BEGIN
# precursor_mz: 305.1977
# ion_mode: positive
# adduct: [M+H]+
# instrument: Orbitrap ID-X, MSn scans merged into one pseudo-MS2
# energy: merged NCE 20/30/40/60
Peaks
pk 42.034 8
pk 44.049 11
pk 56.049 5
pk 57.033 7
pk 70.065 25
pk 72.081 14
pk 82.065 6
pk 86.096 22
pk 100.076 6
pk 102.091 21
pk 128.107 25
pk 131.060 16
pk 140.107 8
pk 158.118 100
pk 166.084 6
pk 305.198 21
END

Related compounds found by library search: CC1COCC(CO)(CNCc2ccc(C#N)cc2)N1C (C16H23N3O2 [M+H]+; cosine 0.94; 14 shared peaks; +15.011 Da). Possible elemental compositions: C16H24N4O2 (+1.6 ppm), C16H32OS2 (+3.2 ppm), C14H29N2O3P (-3.8 ppm), C11H25ClN8 (+4.4 ppm); 7 CHNOPSFCl formulas within 5 ppm. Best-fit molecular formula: C16H24N4O2. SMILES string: CC1COCC(CO)(CNCc2cccc3[nH]ncc23)N1C.
